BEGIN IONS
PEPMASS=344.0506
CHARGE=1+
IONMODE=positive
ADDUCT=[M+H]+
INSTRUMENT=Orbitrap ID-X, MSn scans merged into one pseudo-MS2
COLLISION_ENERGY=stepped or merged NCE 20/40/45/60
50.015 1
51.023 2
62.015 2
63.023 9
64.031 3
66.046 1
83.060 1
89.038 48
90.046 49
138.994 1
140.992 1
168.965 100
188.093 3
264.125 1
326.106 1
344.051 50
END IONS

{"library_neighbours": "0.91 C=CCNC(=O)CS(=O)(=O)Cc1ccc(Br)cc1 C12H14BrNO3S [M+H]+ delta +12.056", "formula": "C15H14BrN5", "fragments": "168.965 C7H6Br+, 90.046 C7H6+, 89.038 C7H5+", "rdbe": "11", "name": "N-[(4-bromophenyl)methyl]-6-(4-methyl-1H-pyrazol-1-yl)pyrimidin-4-amine", "smiles": "c1c(C)cnn1-c1cc(NCc2ccc(Br)cc2)ncn1"}
